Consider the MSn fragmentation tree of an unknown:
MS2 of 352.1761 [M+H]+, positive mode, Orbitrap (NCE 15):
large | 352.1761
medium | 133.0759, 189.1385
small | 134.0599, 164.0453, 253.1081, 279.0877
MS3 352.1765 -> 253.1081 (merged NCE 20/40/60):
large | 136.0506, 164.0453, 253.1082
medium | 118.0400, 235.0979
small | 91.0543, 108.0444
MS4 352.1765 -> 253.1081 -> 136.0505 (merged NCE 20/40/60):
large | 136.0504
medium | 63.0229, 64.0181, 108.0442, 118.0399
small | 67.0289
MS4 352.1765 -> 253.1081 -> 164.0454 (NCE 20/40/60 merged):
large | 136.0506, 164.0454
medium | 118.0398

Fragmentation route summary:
C19H22N5O2+ -(C5H9NO)-> C14H13N4O+
Question: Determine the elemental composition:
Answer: C19H21N5O2
Question: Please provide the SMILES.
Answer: Cc1cc(C(=O)NCC(C)C)ccc1NC(=O)c1ccc2[nH]ncc2n1
